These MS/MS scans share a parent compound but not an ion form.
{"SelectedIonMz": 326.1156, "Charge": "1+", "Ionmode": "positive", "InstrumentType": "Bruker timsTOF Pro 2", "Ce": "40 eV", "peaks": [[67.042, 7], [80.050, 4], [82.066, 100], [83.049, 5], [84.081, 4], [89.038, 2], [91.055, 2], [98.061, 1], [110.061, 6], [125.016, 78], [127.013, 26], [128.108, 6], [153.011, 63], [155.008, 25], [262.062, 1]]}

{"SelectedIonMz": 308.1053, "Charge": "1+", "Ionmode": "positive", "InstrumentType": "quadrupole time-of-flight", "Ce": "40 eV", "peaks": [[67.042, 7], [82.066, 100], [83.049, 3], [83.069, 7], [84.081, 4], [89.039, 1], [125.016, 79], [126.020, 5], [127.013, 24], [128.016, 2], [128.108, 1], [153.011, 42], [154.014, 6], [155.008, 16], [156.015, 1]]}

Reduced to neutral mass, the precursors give 325.1083 from 326.1156 as [M+H]+, 325.1086 from 308.1053 as [M+H-H2O]+.
- what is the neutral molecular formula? C16H20ClNO4
- Which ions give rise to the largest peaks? from the [M+H]+ precursor, 153.011 C8H6ClO+; 125.016 C7H6Cl+; 110.061 C6H8NO+; 82.066 C5H8N+; 67.042 C4H5N+
- Structure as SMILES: CCOC1CC(O)(CNC(=O)C2COc3ccc(Cl)cc32)C1
- Library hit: 5-chloro-N-[(3-ethoxy-1-hydroxycyclobutyl)methyl]-2,3-dihydro-1-benzofuran-3-carboxamide
